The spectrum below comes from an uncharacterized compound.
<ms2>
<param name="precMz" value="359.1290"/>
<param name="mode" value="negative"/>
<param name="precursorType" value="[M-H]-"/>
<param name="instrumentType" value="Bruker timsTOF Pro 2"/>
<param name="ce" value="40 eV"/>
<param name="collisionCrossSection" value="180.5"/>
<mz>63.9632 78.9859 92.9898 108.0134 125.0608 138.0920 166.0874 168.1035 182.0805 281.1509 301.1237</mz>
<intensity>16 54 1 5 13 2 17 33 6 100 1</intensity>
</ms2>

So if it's [M-H]-, the molecule itself is 359.1290 + 1.0073 = 360.1363 Da.
Formula: C15H24N2O6S, +2.1 ppm, RDBE 5 (one of 91 candidates at 10 ppm).
Annotated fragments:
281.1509 C14H21N2O4-, loss of CH2O2S
168.1035 C9H14NO2-, loss of C6H9NO4S
166.0874 C9H12NO2-, loss of C6H11NO4S
125.0608 C7H9O2-, loss of C8H14N2O4S
108.0134 C2H6NO2S-, loss of C13H17NO4
78.9859 CH3O2S-, loss of C14H20N2O4
63.9632 O2S-, loss of C15H23N2O4
Suggested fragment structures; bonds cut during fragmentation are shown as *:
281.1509 *N(CC(=O)O)CC1CN(C(=O)C2CC2C2CC2)CCO1
78.9859 *S(C)(=O)=O
Candidate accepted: CS(=O)(=O)N(CC(=O)O)CC1CN(C(=O)C2CC2C2CC2)CCO1, C15H24N2O6S.
